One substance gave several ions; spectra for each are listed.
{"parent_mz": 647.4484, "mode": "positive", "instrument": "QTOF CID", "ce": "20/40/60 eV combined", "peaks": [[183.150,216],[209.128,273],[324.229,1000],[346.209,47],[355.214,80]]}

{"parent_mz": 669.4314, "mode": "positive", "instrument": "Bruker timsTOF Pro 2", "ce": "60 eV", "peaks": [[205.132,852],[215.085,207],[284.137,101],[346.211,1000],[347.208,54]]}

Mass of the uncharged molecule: 323.2206 from 647.4484 as [2M+H]+, 323.2211 from 669.4314 as [2M+Na]+.
Formula	C17H29N3O3
Fragments	from the [2M+H]+ precursor, 324.229 C17H30N3O3+, 209.128 C11H17N2O2+, 183.150 C10H19N2O+
Smiles	C1CC(O)CCC1NC(=O)N1CCC(N2CCCCC2=O)CC1
